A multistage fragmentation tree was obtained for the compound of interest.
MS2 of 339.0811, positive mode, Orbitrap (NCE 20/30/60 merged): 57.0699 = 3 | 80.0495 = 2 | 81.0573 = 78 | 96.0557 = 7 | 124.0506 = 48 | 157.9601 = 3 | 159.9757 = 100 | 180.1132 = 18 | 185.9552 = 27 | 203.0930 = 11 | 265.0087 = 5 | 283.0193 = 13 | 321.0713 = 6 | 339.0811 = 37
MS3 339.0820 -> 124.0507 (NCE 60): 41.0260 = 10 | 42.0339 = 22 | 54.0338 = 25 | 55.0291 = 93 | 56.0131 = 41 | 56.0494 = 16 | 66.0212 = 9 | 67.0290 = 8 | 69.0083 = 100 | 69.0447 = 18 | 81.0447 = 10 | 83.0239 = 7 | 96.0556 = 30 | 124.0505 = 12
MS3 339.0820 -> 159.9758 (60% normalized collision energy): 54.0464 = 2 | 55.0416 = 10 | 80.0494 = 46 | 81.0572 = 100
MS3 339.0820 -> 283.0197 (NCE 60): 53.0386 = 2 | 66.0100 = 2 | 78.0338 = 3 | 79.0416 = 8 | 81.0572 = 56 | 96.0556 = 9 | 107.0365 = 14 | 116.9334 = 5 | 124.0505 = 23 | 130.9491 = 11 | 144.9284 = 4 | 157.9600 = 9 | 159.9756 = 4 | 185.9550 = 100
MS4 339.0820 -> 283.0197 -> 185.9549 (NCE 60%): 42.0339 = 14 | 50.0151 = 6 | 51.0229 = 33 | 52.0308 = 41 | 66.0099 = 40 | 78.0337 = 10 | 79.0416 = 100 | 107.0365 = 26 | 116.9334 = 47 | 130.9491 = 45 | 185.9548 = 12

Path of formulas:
C14H20BrN4O+ -(C9H14BrN)-> C5H6N3O+
C14H20BrN4O+ -(C9H13N3O)-> C5H7BrN+
C14H20BrN4O+ -(C4H8)-> C10H12BrN4O+ -(C4H7N3)-> C6H5BrNO+
{"adduct": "[M+H]+", "formula": "C14H19BrN4O", "smiles": "CCC(C)n1nc(NC(=O)c2cc(Br)cn2C)cc1C"}
